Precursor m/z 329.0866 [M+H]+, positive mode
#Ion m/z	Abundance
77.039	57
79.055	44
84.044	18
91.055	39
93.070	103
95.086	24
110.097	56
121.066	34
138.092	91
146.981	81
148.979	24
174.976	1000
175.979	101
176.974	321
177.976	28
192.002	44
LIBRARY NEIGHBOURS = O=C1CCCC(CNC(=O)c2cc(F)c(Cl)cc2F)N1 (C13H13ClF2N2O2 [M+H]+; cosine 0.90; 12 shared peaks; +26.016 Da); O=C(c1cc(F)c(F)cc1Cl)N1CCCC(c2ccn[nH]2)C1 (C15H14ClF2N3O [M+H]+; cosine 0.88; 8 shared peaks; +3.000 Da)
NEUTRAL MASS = 328.0790
FORMULA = C15H15ClF2N2O2
FRAGMENTS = 192.002 C7H5ClF2NO+; 174.976 C7H2ClF2O+; 146.981 C6H2ClF2+; 138.092 C8H12NO+; 110.097 C7H12N+; 93.070 C7H9+; 79.055 C6H7+; 77.039 C6H5+
DIAGNOSTIC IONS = 77.039 = phenyl
SMILES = C1(NC(=O)c2c(F)ccc(F)c2Cl)CCC(=O)NC1C1CC1
INSTRUMENT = Bruker timsTOF Pro 2
COLLISION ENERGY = 40 eV
CCS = 171.9
